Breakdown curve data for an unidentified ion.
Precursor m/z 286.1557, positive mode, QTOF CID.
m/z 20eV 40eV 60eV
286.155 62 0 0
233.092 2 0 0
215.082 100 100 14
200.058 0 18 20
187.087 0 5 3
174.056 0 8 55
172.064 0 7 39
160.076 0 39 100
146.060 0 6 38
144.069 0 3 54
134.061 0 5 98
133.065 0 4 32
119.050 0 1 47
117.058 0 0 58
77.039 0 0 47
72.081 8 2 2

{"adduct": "[M+H]+", "fragments": "215.082 C12H11N2O2+; 200.058 C11H8N2O2+; 172.064 C10H8N2O+; 144.069 C9H8N2+; 77.039 C6H5+", "formula": "C16H19N3O2", "smiles": "COc1cccc(-c2nc(C(=O)N3CC(C)C3)c(C)[nH]2)c1"}
